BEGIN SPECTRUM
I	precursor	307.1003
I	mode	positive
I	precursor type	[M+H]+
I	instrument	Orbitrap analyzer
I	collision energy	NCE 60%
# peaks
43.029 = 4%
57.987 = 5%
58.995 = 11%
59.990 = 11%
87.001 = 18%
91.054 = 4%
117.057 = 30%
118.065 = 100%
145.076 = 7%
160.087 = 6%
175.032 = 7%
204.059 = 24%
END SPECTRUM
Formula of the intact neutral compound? C17H14N4S. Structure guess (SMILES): Cc1cccc(-c2nc3n(n2)N=C(c2ccccc2)CS3)c1. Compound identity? 2-(3-methylphenyl)-6-phenyl-7H-[1,2,4]triazolo[5,1-b][1,3,4]thiadiazine.
